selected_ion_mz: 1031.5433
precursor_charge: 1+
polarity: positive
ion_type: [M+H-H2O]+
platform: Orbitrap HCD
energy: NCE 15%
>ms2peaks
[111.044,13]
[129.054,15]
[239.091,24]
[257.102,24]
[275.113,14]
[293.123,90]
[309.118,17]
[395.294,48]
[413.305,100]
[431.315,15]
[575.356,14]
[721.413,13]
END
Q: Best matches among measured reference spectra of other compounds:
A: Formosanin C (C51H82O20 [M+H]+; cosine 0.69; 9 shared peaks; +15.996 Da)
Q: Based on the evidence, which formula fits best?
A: C51H84O22
Q: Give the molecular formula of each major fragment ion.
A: 575.356 C33H51O8+, 309.118 C12H21O9+, 293.123 C12H21O8+, 129.054 C6H9O3+, 111.044 C6H7O2+
Q: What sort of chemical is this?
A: Steroids and steroid derivatives
Q: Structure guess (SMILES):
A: C1(OC2OC(C)C(O)C(O)C2O)C(O)C(OC2CCC3(C)C(=CCC4C3CCC3(C)C4CC4OC(CCC(C)COC5OC(CO)C(O)C(O)C5O)(OC)C(C)C43)C2)OC(CO)C1OC1OC(CO)C(O)C1O
Q: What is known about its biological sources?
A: Paris polyphylla
